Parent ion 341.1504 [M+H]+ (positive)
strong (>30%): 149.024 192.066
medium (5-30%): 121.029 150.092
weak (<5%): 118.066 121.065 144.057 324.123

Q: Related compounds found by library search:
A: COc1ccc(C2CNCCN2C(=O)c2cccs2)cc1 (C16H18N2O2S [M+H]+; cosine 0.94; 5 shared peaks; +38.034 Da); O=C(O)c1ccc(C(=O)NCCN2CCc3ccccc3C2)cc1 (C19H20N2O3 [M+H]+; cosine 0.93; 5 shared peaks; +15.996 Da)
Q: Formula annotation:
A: C19H20N2O4
Q: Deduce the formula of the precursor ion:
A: C19H21N2O4+
Q: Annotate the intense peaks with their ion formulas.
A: 192.066 C10H10NO3+; 149.024 C8H5O3+; 121.029 C7H5O2+
Q: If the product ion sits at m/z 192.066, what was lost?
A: C9H11NO
Q: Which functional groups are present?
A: carboxylic acid, amide, methoxy, secondary amine, benzene ring, piperazine
Q: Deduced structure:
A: COc1ccccc1C1CNCCN1C(=O)c1ccc(C(=O)O)cc1
Q: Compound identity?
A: 4-[2-(2-methoxyphenyl)piperazine-1-carbonyl]benzoic acid
Q: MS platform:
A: Bruker timsTOF Pro 2
Q: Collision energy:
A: 40 eV
Q: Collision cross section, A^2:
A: 186.1
